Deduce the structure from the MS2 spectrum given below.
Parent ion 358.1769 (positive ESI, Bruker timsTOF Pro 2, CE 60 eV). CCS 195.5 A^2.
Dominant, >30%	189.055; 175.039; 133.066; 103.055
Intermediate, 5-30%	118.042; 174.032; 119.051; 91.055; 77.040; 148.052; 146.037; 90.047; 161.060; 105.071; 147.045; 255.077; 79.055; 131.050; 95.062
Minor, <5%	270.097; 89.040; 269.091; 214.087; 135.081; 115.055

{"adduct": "[M+H]+", "formula": "C19H23N3O4", "smiles": "COCCn1nc(C)c(NC(=O)c2oc3c(OC)cccc3c2C)c1C"}
